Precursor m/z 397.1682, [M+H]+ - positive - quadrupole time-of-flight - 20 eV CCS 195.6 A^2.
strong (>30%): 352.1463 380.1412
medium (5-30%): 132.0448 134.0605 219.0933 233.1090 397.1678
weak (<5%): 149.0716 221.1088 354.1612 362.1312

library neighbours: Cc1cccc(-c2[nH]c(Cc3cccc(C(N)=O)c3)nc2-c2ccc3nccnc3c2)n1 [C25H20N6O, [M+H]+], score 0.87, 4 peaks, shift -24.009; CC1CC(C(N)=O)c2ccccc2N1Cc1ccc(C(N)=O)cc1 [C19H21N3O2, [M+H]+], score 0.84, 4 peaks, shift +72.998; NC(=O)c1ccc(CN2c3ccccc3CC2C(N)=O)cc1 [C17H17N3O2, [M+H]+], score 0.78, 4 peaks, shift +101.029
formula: C21H21FN4O3
fragments: 380.1412 C21H19FN3O3+, 352.1463 C20H19FN3O2+, 134.0605 C8H8NO+
smiles: NC(=O)c1ccccc1NCC(=O)N1CCC(c2noc3cc(F)ccc23)CC1
